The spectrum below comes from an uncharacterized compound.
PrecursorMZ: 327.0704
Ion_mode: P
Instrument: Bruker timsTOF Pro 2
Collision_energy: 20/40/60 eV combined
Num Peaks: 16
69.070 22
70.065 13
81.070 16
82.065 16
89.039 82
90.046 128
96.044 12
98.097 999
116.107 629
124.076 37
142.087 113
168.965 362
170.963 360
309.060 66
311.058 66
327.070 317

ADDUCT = [M+H]+
FORMULA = C14H19BrN2O2
SMILES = CC1CCN(C(=O)NCc2ccc(Br)cc2)CC1O
